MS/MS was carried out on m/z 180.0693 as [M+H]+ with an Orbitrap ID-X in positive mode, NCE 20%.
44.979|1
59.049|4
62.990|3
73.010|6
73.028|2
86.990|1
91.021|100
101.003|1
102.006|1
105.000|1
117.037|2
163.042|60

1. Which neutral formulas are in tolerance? C4H7F2N5O (+0.9 ppm), C6H13NO3S (+2.3 ppm), C6H11ClFN3 (-3.0 ppm)
2. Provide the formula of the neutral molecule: C6H13NO3S
3. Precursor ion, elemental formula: C6H14NO3S+
4. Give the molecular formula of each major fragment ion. 163.042 C6H11O3S+, 91.021 C3H7OS+, 73.010 C3H5S+, 59.049 C3H7O+
5. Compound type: Amino acids, peptides, and analogues
6. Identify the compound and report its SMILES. NC(CSCCCO)C(=O)O
7. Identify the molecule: Fudosteine
